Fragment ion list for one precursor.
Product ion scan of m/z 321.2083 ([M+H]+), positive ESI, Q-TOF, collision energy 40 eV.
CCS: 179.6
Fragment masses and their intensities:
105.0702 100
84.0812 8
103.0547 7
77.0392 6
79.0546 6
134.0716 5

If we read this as [M+H]+, the neutral should be 321.2083 - 1.0073 = 320.2010 Da.
The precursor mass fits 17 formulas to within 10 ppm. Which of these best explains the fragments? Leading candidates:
C17H25FN4O -0.7 ppm, 100%
C19H29ClN2 -2.8 ppm, 100%
C20H24N4 +2.9 ppm, 100%
C17H28N4S -7.6 ppm, 100%
Parsimony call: C20H24N4 (+2.9 ppm, RDBE 11) beats C19H29ClN2, which covers the fragments equally but needs more heteroatom kinds.
Key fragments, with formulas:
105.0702 C8H9+, loss of C12H16N4
103.0547 C8H7+, loss of C12H18N4
84.0812 C5H10N+, loss of C15H15N3; tetrahydropyridinium (piperidine type)
79.0546 C6H7+, loss of C14H18N4
77.0392 C6H5+, loss of C14H20N4; phenyl
For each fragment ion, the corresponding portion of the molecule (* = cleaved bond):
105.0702 *C(C)c1ccccc1
103.0547 *C(C)c1ccccc1
84.0812 *C1CCN(*)CC1
79.0546 *c1ccccc1
Identification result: 6-methyl-2-{[1-(1-phenylethyl)piperidin-4-yl]amino}pyridine-3-carbonitrile (C20H24N4) with SMILES Cc1ccc(C#N)c(NC2CCN(C(C)c3ccccc3)CC2)n1.
